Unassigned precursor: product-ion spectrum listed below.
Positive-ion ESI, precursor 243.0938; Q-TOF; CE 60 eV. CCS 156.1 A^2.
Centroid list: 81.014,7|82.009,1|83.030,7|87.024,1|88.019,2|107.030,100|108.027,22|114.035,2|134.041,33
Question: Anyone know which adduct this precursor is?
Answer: [M+H]+
Question: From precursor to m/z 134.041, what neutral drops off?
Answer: C6H7NO
Question: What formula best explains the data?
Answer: C14H11FN2O
Question: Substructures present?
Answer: nitrile, benzene ring, pyridine, aryl fluoride
Question: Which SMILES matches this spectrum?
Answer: Cc1ccn(Cc2ccc(C#N)cc2F)c(=O)c1
